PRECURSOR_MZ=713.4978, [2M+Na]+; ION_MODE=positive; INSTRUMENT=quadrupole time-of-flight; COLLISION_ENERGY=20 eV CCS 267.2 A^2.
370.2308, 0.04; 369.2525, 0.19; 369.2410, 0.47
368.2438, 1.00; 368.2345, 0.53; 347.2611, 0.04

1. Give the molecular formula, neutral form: C19H31N5O
2. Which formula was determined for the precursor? C38H62N10NaO2+
